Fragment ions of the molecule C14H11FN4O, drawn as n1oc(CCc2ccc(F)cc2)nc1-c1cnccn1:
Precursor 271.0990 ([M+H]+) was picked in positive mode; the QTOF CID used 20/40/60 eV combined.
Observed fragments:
      m/z (Th)    rel_int (%)     Annotation
       109.045            100         C7H6F+
       271.099             36    C14H12FN4O+
       123.061             32         C8H8F+
       103.054             16          C8H7+
       121.051             13        C5H5N4+
        83.029             11
        77.039              7          C6H5+
       122.035              4
CCS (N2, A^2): 156.5
